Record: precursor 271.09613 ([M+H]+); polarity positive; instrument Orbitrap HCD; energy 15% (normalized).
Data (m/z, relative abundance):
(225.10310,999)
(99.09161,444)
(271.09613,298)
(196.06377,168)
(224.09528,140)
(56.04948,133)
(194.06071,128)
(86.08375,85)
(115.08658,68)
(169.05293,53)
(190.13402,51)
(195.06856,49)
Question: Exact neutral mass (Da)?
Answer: 270.0884
Question: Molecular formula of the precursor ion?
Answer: C11H16ClN4O2+
Question: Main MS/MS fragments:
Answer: 225.10310 C11H16ClN3+, 196.06377 C9H11ClN3+, 99.09161 C5H11N2+
Question: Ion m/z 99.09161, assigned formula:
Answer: C5H11N2+
Question: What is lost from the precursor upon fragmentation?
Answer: NO2 (a nitro radical) to 225.10310
Question: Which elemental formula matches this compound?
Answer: C11H15ClN4O2
Question: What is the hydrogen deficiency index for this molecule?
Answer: 6
Question: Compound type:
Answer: Halopyridines
Question: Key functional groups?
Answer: nitro; pyridine; aryl chloride
Question: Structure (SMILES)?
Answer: CCN(Cc1ccc(Cl)nc1)C(=C[N+](=O)[O-])NC
Question: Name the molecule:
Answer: Nitenpyram
